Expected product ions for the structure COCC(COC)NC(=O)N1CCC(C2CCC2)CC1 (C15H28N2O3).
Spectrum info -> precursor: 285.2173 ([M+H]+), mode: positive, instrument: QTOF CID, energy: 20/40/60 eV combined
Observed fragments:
|Product m/z|Relative intensity|
|:---|:---|
|67.0548|0.04|
|79.0548|0.08|
|81.0705|0.21|
|95.0860|0.11|
|166.1232|0.39|
|225.1605|0.11|
|253.1920|1.00|
|285.2179|0.20|
CCS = 171.9
